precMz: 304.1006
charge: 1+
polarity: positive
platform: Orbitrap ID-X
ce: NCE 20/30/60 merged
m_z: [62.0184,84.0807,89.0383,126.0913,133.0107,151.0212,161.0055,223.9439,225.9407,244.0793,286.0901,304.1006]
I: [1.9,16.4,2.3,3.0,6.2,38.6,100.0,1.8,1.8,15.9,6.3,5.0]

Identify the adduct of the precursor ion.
[M+H]+
Write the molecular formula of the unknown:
C16H17NO3S
Q: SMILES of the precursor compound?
O=C(O)CC1CCCCN1C(=O)c1cccc2ccsc12
